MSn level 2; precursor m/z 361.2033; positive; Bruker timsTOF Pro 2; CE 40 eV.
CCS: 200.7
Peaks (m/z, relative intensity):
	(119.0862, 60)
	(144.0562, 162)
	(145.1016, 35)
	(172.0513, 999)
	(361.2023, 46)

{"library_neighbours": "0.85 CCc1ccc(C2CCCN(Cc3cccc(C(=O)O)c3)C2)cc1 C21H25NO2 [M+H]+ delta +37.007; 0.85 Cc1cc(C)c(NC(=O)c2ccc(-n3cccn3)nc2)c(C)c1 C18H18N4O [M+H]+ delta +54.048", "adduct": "[M+H]+", "candidate_formulas": "C10H28N6O8 (-2.3 ppm), C22H24N4O (+2.8 ppm), C15H21FN10 (+7.1 ppm); 48 CHNOPSFCl formulas within 10 ppm", "formula": "C22H24N4O", "fragments": "172.0513 C9H6N3O+; 145.1016 C11H13+; 144.0562 C8H6N3+; 119.0862 C9H11+", "rdbe": "13", "groups": "amide; benzene ring; piperidine", "smiles": "CCc1ccc(C2CCN(C(=O)c3ccc(-c4ncn[nH]4)cc3)CC2)cc1"}
